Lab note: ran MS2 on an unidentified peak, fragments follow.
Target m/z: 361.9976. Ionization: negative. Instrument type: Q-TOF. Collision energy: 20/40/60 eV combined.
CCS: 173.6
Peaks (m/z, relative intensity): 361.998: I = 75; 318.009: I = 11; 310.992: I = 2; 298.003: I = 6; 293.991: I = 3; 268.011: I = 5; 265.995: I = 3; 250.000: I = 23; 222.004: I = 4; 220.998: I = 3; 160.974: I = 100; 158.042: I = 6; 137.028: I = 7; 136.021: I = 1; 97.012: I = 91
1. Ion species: [M-H]-
2. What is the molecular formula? C13H11F2NO5S2
3. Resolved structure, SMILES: c1cc(C)sc1S(=O)(=O)Nc1ccc(OC(F)F)c(C(=O)O)c1
